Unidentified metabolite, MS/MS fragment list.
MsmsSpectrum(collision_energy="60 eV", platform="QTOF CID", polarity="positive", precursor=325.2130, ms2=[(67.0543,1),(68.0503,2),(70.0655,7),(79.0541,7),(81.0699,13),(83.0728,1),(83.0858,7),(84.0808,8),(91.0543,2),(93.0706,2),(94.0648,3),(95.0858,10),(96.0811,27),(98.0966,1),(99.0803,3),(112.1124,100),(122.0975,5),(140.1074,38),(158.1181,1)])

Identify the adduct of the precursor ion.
[M+H]+
Neutral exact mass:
324.2049
State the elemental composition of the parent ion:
C17H29N2O4+
MS2 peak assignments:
140.1074 C8H14NO+; 112.1124 C7H14N+; 96.0811 C6H10N+; 95.0858 C7H11+; 84.0808 C5H10N+; 83.0858 C6H11+; 81.0699 C6H9+; 79.0541 C6H7+
Suggest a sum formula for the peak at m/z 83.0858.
C6H11+
How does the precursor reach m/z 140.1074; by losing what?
C9H15NO3
Which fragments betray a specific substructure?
84.0808 = tetrahydropyridinium (piperidine type)
Identify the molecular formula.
C17H28N2O4
Index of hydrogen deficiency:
5
What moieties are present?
carboxylic acid; amide; lactam; piperidine
Q: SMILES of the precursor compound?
O=C(O)CCC1CCCCN1C(=O)CN1CCCCCCC1=O
